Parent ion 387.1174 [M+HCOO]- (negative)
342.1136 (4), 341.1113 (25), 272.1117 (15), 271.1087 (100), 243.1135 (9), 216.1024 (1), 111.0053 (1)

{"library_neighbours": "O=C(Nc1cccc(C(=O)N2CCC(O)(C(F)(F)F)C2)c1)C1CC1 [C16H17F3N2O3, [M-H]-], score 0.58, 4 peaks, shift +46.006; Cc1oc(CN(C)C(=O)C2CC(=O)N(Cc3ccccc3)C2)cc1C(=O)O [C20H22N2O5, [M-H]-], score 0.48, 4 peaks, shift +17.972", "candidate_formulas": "C16H17F3N2O3 (+0.2 ppm), C18H21ClF2O2 (-1.8 ppm), C19H19FN2OS (-3.0 ppm), C9H20F2N8S2 (-8.3 ppm), C14H25ClFO4P (+8.5 ppm); 77 CHNOPSFCl formulas within 10 ppm", "formula": "C16H17F3N2O3", "fragments": "341.1113 C16H16F3N2O3-, 271.1087 C15H15N2O3-, 243.1135 C14H15N2O2-", "smiles": "O=C1CCCN1Cc1ccc(C(=O)N2CC(O)(C(F)(F)F)C2)cc1", "instrument": "Bruker timsTOF Pro 2", "collision_energy": "20 eV", "ccs": "186.2"}
